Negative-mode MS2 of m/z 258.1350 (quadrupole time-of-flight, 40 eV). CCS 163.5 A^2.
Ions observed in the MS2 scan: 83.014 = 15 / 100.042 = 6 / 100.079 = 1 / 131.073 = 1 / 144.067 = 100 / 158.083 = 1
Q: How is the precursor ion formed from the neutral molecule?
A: [M-H]-
Q: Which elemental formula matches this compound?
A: C12H21NO5
Q: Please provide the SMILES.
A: CC(C)(C)OCC(=O)N1CCOCC1CC(=O)O
